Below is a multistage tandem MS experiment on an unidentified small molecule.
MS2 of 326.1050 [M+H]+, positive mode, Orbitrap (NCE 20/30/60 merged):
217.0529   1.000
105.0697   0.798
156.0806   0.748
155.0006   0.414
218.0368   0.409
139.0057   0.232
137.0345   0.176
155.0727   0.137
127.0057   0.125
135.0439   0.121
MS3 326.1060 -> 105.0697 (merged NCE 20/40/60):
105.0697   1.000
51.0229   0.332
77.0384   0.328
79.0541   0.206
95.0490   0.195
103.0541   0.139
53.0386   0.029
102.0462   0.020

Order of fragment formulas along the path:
C18H17ClN3O+ -(C10H8ClN3O)-> C8H9+
Formula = C18H16ClN3O
Smiles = O=C(CC(c1ccccc1)n1cccc1)Nc1ccc(Cl)nc1
Name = EiM08-39230
